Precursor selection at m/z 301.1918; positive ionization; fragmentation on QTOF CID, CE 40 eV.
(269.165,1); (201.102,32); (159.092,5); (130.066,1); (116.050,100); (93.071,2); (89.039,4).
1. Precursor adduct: [M+H]+
2. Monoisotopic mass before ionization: 300.1838
3. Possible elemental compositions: C10H26ClFN6O (+1.5 ppm), C18H24N2O2 (+2.5 ppm), C8H25FN8OS (-3.6 ppm); 17 CHNOPSFCl formulas within 10 ppm
4. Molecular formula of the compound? C18H24N2O2
5. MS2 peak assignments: 201.102 C12H13N2O+, 159.092 C10H11N2+, 116.050 C8H6N+
6. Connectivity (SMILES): COC1CCCC1C1COCCN1Cc1cccc(C#N)c1
